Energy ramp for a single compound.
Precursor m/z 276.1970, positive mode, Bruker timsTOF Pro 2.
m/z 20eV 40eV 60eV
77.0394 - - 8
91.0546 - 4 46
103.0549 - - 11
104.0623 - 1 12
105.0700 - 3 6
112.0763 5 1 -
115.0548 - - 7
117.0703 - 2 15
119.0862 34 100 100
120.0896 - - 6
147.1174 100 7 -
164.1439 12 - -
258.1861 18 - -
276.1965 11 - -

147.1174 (C11H15+) rules the low-energy spectrum, and 119.0862 (C9H11+) rules the high-energy one.
Precursor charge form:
[M+H]+
What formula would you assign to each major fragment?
258.1861 C17H24NO+; 164.1439 C11H18N+; 147.1174 C11H15+; 119.0862 C9H11+; 117.0703 C9H9+; 104.0623 C8H8+; 103.0549 C8H7+; 91.0546 C7H7+
Identify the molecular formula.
C17H25NO2
Elucidated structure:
Cc1cc(C)cc(CC(C)NC(=O)C2(O)CCCC2)c1
